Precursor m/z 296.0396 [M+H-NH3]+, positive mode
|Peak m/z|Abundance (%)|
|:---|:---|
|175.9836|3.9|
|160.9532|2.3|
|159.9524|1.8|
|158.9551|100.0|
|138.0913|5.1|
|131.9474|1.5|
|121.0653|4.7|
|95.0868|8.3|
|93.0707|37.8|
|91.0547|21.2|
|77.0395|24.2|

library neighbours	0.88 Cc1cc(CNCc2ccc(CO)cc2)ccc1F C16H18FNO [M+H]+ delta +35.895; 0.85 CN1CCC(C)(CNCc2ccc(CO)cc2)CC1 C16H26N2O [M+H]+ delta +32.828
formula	C12H17BrN4O
fragments	175.9836 C4H7BrN3+; 158.9551 C4H4BrN2+; 138.0913 C8H12NO+; 121.0653 C8H9O+; 95.0868 C7H11+; 93.0707 C7H9+; 91.0547 C7H7+; 77.0395 C6H5+
smiles	NC1CC2CC(C(=O)NCc3[nH]ncc3Br)CC12
instrument	Bruker timsTOF Pro 2
collision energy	40 eV
ccs	158.1
